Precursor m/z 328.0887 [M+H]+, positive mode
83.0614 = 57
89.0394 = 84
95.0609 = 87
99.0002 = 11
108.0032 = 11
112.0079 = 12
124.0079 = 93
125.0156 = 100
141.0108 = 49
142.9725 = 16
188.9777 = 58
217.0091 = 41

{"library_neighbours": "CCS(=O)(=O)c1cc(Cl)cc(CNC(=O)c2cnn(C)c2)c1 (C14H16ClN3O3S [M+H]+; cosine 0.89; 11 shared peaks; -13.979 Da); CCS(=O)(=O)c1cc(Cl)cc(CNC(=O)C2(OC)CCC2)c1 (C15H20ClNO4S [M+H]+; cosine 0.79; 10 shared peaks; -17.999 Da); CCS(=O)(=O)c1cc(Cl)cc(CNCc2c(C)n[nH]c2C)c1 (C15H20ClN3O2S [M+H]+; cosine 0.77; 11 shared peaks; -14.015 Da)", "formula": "C14H18ClN3O2S", "precursor_ion": "C14H19ClN3O2S+", "smiles": "CCS(=O)(=O)c1cc(Cl)cc(CNCc2cnn(C)c2)c1", "instrument": "Bruker timsTOF Pro 2", "collision_energy": "60 eV", "ccs": "165.5"}
